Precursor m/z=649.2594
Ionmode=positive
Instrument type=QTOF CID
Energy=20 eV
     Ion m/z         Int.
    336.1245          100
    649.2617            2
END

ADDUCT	[2M+Na]+
NEUTRAL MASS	313.1348
FORMULA	C15H23NO4S
PRECURSOR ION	C30H46N2NaO8S2+
RDBE	5
